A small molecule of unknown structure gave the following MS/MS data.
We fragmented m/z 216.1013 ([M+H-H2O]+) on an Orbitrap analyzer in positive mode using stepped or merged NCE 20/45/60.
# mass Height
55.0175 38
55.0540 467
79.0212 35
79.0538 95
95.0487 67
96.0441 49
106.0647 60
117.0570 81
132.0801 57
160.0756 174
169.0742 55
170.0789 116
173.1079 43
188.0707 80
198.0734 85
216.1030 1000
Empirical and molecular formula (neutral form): C13H15NO3. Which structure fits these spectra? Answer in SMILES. Cc1ccc(C(=O)O)cc1NC(=O)C1CCC1.
